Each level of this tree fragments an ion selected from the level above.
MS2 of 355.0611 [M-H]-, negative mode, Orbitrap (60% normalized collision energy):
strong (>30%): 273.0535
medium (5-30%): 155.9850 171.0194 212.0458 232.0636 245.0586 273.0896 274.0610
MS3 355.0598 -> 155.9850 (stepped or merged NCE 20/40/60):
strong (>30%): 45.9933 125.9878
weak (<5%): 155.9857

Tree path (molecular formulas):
C17H12ClN4O3- -(C11H9N3O)-> C6H3ClNO2-
1. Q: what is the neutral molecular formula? C17H13ClN4O3
2. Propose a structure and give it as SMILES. [N+](=O)([O-])c1ccc(Cl)c(C(=O)Nc2cc(C)nn2-c2ccccc2)c1
